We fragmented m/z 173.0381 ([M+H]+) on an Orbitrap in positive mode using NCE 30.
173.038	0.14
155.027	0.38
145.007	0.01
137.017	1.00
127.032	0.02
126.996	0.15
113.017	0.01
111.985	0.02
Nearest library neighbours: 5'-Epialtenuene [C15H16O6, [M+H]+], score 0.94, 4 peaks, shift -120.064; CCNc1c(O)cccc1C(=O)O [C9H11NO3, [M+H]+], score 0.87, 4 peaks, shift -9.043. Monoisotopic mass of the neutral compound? 172.0306. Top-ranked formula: C6H8N2O2S. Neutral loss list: H2O (water) to 155.027, H4O2 (two waters) to 137.017. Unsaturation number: 4. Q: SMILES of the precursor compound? CCNc1scnc1C(=O)O.
